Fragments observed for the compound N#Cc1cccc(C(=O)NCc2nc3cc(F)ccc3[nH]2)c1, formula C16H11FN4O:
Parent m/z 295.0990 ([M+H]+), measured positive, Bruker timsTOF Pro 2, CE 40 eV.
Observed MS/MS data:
+++, above 30% of base peak: 130.029 149.052. ++, 5-30%: 102.034 122.041. +, below 5%: 95.030 130.041.
Collision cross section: 175.6
